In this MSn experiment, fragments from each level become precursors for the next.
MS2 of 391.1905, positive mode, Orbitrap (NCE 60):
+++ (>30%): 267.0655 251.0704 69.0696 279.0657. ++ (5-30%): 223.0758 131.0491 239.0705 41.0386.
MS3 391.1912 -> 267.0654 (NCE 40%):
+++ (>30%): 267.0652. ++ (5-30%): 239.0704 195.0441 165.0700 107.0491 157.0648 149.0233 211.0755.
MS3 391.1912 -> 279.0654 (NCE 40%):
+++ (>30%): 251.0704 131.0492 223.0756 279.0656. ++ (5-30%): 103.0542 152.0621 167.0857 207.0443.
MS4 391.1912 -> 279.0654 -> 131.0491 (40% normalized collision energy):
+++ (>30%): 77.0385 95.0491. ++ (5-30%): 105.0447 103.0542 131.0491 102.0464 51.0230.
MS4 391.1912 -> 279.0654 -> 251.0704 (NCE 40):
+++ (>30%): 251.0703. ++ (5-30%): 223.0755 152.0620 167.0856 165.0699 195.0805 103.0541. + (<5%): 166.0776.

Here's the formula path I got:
C25H27O4+ -(C9H16)-> C16H11O4+
C25H27O4+ -(C8H16)-> C17H11O4+ -(C8H4O3)-> C9H7O+
C25H27O4+ -(C8H16)-> C17H11O4+ -(CO)-> C16H11O3+
Which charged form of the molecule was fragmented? [M+H]+. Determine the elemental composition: C25H26O4. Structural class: Isoflav-2-enes. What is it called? Erysubin f. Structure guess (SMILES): c12ccc(O)c(CC=C(C)C)c1occ(-c1ccc(O)c(CC=C(C)C)c1)c2=O.
